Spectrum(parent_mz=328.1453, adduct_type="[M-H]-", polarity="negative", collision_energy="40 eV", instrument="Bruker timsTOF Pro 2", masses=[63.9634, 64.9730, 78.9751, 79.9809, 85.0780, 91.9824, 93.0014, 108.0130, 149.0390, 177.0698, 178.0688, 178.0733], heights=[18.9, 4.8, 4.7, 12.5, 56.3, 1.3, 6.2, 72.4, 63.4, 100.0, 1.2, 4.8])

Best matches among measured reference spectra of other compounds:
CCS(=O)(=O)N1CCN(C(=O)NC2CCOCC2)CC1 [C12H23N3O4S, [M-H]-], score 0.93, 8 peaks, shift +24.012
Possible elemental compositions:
C21H19N3O (-0.7 ppm), C13H23N5O3S (+1.3 ppm), C8H24ClN9OS (+3.9 ppm), C20H24ClNO (-6.3 ppm), C10H27N5O3S2 (-9.0 ppm); 41 CHNOPSFCl formulas within 10 ppm
Proposed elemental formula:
C13H23N5O3S
Major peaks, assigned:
177.0698 C6H13N2O2S-; 149.0390 C4H9N2O2S-; 108.0130 C2H6NO2S-
Canonical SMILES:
N1(C(=O)Nc2cn(C)nc2CC)CCN(S(=O)(=O)CC)CC1
